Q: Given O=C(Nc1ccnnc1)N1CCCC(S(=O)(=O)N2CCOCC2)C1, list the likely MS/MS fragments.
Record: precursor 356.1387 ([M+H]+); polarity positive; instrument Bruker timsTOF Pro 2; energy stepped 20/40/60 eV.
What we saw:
# m/z, RelativeIntensity, Annotation
84.081, 295, C5H10N+
88.076, 44, C4H10NO+
98.061, 26, C5H8NO+
100.076, 28, C5H10NO+
114.055, 56, 
122.035, 540, C5H4N3O+
126.092, 25, 
197.129, 129, 
235.112, 1000, C9H19N2O3S+
356.139, 117, C14H22N5O4S+
